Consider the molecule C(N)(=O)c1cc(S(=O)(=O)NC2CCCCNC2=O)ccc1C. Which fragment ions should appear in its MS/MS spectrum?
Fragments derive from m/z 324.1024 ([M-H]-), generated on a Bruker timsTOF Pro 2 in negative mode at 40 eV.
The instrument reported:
strong (>30%): 134.061 [C8H8NO-] 155.017 [C7H7O2S-] 170.028 [C7H8NO2S-] 198.023 [C8H8NO3S-] 213.034 [C8H9N2O3S-]
medium (5-30%): 281.098 [C13H17N2O3S-] 324.103 [C14H18N3O4S-]
weak (<5%): 91.056 [C7H7-] 106.067 [C7H8N-] 127.087 [C6H11N2O-] 150.056 253.101 [C12H17N2O2S-]
CCS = 171.8
